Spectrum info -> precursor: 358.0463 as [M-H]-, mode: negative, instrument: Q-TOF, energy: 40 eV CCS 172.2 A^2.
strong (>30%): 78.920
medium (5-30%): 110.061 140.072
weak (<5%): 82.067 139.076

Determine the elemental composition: C15H19BrFNO3. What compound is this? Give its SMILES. O=C(NC(CCO)C1CCOCC1)c1ccc(F)cc1Br. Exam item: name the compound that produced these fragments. 2-bromo-4-fluoro-N-[3-hydroxy-1-(oxan-4-yl)propyl]benzamide.
